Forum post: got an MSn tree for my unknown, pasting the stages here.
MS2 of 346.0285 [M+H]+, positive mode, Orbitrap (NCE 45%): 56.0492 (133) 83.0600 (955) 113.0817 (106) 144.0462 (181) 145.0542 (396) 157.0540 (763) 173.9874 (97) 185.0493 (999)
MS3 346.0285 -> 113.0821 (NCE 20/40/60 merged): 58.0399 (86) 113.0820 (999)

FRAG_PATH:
C12H14Cl2N5OS+ -(C8H5Cl2NOS)-> C4H9N4+
Molecular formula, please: C12H13Cl2N5OS
SMILES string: c1(NC(=O)CSc2nnc(CC)n2N)cc(Cl)cc(Cl)c1
